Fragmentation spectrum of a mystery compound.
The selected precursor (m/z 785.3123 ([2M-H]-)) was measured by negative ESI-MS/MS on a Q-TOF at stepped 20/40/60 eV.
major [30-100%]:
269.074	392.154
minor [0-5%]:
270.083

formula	C21H20FN5O2
smiles	O=C(Nc1cccc(CNC(=O)N2CCn3cncc3C2)c1)c1ccc(F)cc1
